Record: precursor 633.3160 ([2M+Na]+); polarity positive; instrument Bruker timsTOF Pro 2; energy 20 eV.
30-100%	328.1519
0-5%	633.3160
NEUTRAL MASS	305.1627
FORMULA	C17H23NO4
FRAGMENTS	328.1519 C17H23NNaO4+
